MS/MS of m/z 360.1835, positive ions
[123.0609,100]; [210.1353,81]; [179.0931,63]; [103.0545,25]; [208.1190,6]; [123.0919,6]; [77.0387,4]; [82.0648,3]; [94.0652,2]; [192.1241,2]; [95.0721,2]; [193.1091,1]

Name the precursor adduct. [M+H]+. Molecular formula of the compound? C18H22FN5O2. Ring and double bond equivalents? 10. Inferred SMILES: CNC(=O)c1nc(C2CCN(C(=O)C(C)c3ccccc3F)CC2)n[nH]1. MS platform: Bruker timsTOF Pro 2. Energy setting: 40 eV. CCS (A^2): 187.0.
